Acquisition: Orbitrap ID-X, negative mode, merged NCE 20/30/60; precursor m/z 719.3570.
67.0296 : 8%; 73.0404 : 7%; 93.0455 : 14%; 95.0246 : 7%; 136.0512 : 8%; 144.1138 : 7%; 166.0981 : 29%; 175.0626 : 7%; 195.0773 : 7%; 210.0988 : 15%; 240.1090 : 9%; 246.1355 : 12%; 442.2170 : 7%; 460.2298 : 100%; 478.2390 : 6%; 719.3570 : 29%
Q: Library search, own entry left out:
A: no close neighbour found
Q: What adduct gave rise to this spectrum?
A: [M-H]-
Q: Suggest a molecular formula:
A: C30H48N12O9
Q: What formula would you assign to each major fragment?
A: 246.1355 C12H16N5O-, 195.0773 C9H11N2O3-, 175.0626 C8H7N4O-, 166.0981 C8H12N3O-, 144.1138 C6H14N3O-, 136.0512 C6H6N3O-, 93.0455 C5H5N2-, 67.0296 C3H3N2-
Q: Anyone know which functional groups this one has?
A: carboxylic acid, amide, alcohol, primary amine, imidazole
Q: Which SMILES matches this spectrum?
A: CC(C)C(NC(=O)C(CC(=O)O)NC(=O)C(CO)NC(=O)C(N)Cc1cnc[nH]1)C(=O)NC(Cc1cnc[nH]1)C(=O)NC(CCCCN)C(N)=O
Q: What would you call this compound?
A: HSDVHK-NH2
